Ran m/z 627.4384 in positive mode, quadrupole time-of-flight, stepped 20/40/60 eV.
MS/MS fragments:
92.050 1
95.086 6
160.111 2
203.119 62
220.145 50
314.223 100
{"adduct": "[2M+H]+", "formula": "C19H27N3O", "groups": "urea; pyridine; piperidine", "smiles": "O=C(NC1CCCC12CC2)N1CCC(Cc2cccnc2)CC1"}
